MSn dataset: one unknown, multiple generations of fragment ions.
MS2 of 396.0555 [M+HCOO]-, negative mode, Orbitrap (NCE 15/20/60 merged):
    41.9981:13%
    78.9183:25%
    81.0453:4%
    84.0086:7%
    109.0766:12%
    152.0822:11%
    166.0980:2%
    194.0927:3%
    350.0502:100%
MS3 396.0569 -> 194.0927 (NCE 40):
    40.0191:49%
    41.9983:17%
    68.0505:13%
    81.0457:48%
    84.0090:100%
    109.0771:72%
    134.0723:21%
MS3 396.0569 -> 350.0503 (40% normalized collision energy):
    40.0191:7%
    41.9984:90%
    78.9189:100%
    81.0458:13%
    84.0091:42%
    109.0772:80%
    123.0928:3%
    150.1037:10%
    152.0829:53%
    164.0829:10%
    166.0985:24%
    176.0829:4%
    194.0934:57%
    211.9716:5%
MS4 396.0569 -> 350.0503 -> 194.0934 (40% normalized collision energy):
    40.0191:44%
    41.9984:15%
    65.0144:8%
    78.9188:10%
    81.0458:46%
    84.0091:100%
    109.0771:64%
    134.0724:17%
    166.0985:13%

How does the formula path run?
C16H19BrN3O4- -(C7H7BrO2)-> C9H12N3O2-
C16H19BrN3O4- -(CH2O2)-> C15H17BrN3O2- -(C6H5Br)-> C9H12N3O2-
Q: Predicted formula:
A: C15H18BrN3O2
Q: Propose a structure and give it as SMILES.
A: CCCc1cc(C(=O)NCC(O)c2cccc(Br)c2)n[nH]1
